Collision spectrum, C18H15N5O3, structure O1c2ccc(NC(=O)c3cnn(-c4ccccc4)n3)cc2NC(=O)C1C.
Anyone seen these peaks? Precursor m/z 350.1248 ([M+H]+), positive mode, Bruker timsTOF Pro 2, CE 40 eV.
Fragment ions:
172.051: 1.00 [C9H6N3O+], 117.045: 0.10 [C7H5N2+], 116.050: 0.07 [C8H6N+], 332.114: 0.04 [C18H14N5O2+], 89.038: 0.04 [C7H5+]
